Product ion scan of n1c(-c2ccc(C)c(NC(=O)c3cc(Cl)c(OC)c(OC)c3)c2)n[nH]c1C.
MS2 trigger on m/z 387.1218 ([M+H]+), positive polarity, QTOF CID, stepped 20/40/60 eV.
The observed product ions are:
387.124 (100) "C19H20ClN4O3+"
199.017 (36)
371.092 (9) "C18H16ClN4O3+"
188.107 (8)
185.001 (6) "C8H6ClO3+"
215.094 (6)
154.991 (6) "C7H4ClO2+"
182.985 (6) "C8H4ClO3+"
155.998 (5)
357.076 (4) "C17H14ClN4O3+"
187.099 (4)
172.088 (4)
171.022 (3) "C8H8ClO2+"
166.990 (2) "C8H4ClO2+"
Ion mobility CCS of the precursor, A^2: 202.3
